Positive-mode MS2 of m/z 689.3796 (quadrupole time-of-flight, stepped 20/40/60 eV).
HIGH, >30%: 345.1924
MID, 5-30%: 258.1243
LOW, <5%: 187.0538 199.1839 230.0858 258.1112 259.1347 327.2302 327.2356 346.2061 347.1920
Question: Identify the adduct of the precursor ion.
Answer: [2M+H]+
Question: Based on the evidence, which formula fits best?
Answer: C18H24N4O3
Question: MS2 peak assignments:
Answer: 345.1924 C18H25N4O3+; 258.1243 C14H16N3O2+
Question: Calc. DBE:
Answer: 9
Question: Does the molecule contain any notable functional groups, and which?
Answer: amide; tertiary amine; benzene ring; morpholine
Question: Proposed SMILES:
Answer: Cc1nnc(-c2cccc(C(=O)NC(C)CCN3CCOCC3)c2)o1
